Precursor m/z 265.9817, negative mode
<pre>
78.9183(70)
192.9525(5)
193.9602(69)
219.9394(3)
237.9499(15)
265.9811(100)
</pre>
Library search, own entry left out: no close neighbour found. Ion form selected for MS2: [M-H]-. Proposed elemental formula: C11H10BrNO2. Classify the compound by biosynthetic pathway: Alkaloids > Tryptophan alkaloids > Simple indole alkaloids. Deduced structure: c12ccc(Br)cc1[nH]cc2C(=O)OCC. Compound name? ethyl 6-bromo-1H-indole-3-carboxylate. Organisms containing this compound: Iotrochota purpurea. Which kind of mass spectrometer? Orbitrap ID-X. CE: stepped or merged NCE 20/45/60.
